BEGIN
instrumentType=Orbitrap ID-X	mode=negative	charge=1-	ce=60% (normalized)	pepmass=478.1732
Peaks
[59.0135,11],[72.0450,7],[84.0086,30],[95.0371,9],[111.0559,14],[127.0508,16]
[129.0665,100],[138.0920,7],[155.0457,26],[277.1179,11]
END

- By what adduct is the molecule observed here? [M+Cl]-
- Formulas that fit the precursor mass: C12H30F4N7O4P (+1.1 ppm), C18H33Cl2F2N5O (+1.8 ppm), C23H29N3O6 (-4.1 ppm), C18H29N5O8 (+4.9 ppm); 68 CHNOPSFCl formulas within 5 ppm
- Proposed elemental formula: C23H29N3O6
- Enter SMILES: Cc1cc(C(C(=O)N2CC(O)CC2C(=O)NC(CC(=O)O)c2ccccc2)C(C)C)on1
- Title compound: VHL Ligand 8
